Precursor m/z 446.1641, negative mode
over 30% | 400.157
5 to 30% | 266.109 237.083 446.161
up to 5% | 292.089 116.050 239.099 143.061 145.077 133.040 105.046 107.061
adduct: [M+HCOO]-
candidate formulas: C13H29FN5O4PS (-0.7 ppm), C23H20FN5O (+1.8 ppm), C17H30F3NO2S2 (-2.8 ppm), C12H26Cl2FN9O (+9.4 ppm), C17H25F2N5O2S (-9.5 ppm); 98 CHNOPSFCl formulas within 10 ppm
formula: C23H20FN5O
fragments: 400.157 C23H19FN5O-; 292.089 C17H11FN3O-; 266.109 C16H13FN3-; 239.099 C15H12FN2-; 237.083 C15H10FN2-
smiles: O=C(NCc1cccnc1)NCc1cn(-c2ccccc2)nc1-c1ccc(F)cc1
instrument: Bruker timsTOF Pro 2
collision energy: stepped 20/40/60 eV
ccs: 210.8
